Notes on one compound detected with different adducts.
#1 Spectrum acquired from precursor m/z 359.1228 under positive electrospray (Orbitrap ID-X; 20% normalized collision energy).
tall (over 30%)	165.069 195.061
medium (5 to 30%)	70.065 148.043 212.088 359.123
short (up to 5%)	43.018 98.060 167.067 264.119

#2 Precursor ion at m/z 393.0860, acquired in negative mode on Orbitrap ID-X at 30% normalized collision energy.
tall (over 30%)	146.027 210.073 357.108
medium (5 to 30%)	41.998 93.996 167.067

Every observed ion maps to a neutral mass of 358.1155 from 359.1228 as [M+H]+; 358.1166 from 393.0860 as [M+Cl]-.
Formula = C16H20F2N2O3S
Fragments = from the [M+H]+ precursor, 212.088 C11H12F2NO+, 195.061 C11H9F2O+, 165.069 C5H13N2O2S+, 148.043 C5H10NO2S+, 70.065 C4H8N+
Smiles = CC1(c2ccc(F)c(F)c2)CC1C(=O)NC1CC(NS(C)(=O)=O)C1
